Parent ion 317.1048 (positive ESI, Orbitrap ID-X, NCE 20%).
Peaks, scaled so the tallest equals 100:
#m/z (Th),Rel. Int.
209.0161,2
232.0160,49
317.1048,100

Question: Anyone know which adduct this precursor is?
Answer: [M+H]+
Question: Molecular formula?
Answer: C17H17ClN2O2
Question: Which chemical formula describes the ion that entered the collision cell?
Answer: C17H18ClN2O2+
Question: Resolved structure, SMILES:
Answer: O=C(c1cccnc1Oc1ccccc1Cl)N1CCCCC1
